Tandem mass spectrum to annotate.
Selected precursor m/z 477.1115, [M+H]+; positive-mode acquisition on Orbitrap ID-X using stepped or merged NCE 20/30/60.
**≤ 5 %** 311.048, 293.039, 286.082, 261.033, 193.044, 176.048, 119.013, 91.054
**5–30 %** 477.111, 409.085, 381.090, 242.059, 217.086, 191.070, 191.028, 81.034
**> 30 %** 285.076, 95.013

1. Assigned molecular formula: C25H20N2O6S
2. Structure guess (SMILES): COc1ccc(OC)c(C2C(C(=O)c3ccco3)=C(O)C(=O)N2c2nc3ccc(C)cc3s2)c1
